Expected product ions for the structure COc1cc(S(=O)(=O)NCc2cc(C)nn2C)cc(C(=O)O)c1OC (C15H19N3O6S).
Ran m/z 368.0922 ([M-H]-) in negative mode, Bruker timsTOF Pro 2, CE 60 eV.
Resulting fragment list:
Intense [> 30 %]:
109.0294
Moderate [5–30 %]:
92.0259, 93.0334, 95.0624 [C5H7N2-], 107.0489 [C7H7O-], 108.0215, 123.0472, 125.0048 [C9HO-], 146.0254
Faint [≤ 5 %]:
107.0521
